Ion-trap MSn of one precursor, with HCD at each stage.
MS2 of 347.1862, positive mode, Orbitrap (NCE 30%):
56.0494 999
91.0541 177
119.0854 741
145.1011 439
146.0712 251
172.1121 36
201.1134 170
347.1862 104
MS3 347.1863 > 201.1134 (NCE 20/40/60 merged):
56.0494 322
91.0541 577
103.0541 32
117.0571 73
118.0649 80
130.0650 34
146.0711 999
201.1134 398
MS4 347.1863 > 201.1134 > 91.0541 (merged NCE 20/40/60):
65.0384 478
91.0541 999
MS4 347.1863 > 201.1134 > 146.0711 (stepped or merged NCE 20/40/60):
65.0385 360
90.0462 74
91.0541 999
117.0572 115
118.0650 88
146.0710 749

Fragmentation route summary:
C21H23N4O+ -(C10H10O)-> C11H13N4+ -(C4H6N4)-> C7H7+
C21H23N4O+ -(C10H10O)-> C11H13N4+ -(C3H5N)-> C8H8N3+
How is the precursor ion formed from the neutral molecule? [M+H]+
Deduce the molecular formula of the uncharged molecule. C21H22N4O
Propose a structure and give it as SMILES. C1C(n2cc(-c3ccccc3)nn2)CN1C(=O)C(CC)c1ccccc1
